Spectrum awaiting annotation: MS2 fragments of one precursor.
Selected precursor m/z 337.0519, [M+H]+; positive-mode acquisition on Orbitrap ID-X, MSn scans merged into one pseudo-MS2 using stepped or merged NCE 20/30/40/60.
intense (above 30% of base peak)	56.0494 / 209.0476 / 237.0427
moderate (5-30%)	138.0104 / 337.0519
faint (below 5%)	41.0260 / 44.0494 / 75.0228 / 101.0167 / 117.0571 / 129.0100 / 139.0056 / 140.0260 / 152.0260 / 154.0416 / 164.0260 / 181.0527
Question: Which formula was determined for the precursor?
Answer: C14H14ClN4O2S+
Question: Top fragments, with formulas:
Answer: 237.0427 C11H10ClN2O2+; 209.0476 C10H10ClN2O+; 138.0104 C7H5ClN+; 56.0494 C3H6N+; 44.0494 C2H6N+
Question: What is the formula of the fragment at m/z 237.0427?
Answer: C11H10ClN2O2+
Question: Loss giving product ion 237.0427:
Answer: C3H4N2S
Question: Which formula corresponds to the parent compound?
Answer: C14H13ClN4O2S
Question: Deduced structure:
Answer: O=C(CN1CCN(c2cccc(Cl)c2)C1=O)Nc1nccs1
